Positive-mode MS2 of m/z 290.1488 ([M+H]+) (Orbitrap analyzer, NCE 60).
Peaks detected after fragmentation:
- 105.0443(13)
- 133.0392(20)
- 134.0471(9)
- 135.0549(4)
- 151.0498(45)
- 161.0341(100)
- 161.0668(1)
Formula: C15H19N3O3
Smiles: CCOc1nc2ccc(C(=O)NCC3CCCO3)cc2[nH]1
